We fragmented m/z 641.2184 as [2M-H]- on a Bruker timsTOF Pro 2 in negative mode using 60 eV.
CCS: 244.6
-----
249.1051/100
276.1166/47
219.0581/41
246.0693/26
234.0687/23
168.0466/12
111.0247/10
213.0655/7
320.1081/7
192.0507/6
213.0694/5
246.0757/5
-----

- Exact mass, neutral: 321.1125
- Best-fit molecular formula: C15H16FN3O4
- Which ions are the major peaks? 234.0687 C11H9FN3O2-, 168.0466 C8H7FNO2-, 111.0247 C6H4FO-
- Substructures: carboxylic acid, amide, methoxy, benzene ring, pyrazole, aryl fluoride
- Can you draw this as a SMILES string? COc1ccc(C(=O)Nc2cnn(C(C)(C)C(=O)O)c2)cc1F
